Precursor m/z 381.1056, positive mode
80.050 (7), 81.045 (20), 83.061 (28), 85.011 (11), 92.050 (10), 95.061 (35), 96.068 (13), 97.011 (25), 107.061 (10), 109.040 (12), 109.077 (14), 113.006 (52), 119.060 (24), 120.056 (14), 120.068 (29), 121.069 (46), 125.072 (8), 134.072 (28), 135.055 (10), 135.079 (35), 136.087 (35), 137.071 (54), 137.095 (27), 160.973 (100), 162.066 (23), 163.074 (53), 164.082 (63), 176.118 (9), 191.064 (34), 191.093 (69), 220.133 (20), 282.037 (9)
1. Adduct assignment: [M+H]+
2. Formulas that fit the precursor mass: C16H20N4O3S2 (+1.7 ppm), C15H16N4O8 (+4.0 ppm), C11H26FN2O5PS2 (-5.7 ppm), C11H18ClFN8O2S (+9.8 ppm); 166 CHNOPSFCl formulas within 10 ppm
3. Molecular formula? C16H20N4O3S2
4. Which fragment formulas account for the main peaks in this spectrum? 191.093 C9H11N4O+, 164.082 C8H10N3O+, 160.973 C5H5O2S2+
5. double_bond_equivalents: 9
6. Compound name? N-[(2R,3R)-1-cyclopropyl-2-(1-methyl-1H-pyrazol-5-yl)-5-oxopyrrolidin-3-yl]-4-methylthiophene-2-sulfonamide
7. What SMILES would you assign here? Cc1csc(S(=O)(=O)NC2CC(=O)N(C3CC3)C2c2ccnn2C)c1
8. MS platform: Bruker timsTOF Pro 2
9. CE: 40 eV
10. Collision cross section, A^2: 189.1
